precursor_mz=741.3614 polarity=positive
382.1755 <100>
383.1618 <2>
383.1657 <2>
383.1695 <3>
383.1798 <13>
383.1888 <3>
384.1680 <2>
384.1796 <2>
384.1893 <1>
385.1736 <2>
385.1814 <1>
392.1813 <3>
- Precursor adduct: [2M+Na]+
- Determine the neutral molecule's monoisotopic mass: 359.1845
- Which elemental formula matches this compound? C19H25N3O4
- Instrument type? Bruker timsTOF Pro 2
- Collision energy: 20 eV
- CCS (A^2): 261.9
